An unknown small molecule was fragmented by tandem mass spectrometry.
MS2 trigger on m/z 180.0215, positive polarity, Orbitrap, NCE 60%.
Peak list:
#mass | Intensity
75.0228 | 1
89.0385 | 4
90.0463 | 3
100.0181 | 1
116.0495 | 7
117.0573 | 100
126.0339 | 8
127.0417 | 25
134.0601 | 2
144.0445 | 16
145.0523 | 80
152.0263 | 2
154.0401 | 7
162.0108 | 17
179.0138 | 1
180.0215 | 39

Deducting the [M+H]+ adduct from the precursor gives 180.0215 - 1.0073 = 179.0142 Da.
Tolerance 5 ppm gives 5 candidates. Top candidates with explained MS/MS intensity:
C4H3F2N3O3 -0.1 ppm, 9%
C9H6ClNO +2.4 ppm, 94%
C5H7FNO3P -3.0 ppm, 0%
C8H6NO2P +3.4 ppm, 50%
With C9H6ClNO, the peak at m/z 145.0523 becomes C9H7NO+; with C8H6NO2P it stays unassigned.
C9H6ClNO explains the most fragment signal, so it is taken as the formula (+2.4 ppm, 7 rings plus double bonds).
Main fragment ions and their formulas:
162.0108 C9H5ClN+, loss of water (H2O)
145.0523 C9H7NO+, loss of a chlorine radical (Cl)
144.0445 C9H6NO+, loss of hydrogen chloride (ClH)
127.0417 C9H5N+, loss of ClH2O
126.0339 C9H4N+, loss of ClH3O
117.0573 C8H7N+, loss of CClO
116.0495 C8H6N+, loss of CHClO
Portions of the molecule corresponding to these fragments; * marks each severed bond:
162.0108 *c1ccc(Cl)c2cccnc12
145.0523 *c1ccc(O)c2ncccc12
144.0445 *c1ccc(O)c2ncccc12
127.0417 *c1ccc(*)c2ncccc12
Our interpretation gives 5-CHLORO-8-HYDROXYQUINOLINE (C9H6ClNO): Oc1ccc(Cl)c2cccnc12
What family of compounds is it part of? Haloquinolines
